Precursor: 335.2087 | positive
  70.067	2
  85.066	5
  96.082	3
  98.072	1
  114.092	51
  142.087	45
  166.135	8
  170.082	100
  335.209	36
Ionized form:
[M+H]+
Q: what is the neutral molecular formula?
C17H26N4O3
Assign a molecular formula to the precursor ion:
C17H27N4O3+
rdbe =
7
Putative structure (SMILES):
Cc1c(NC(=O)CN2CCCCC(O)C2=O)cnn1C1CCCC1
Which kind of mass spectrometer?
Bruker timsTOF Pro 2
Collision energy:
stepped 20/40/60 eV
Collision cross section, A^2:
266.4
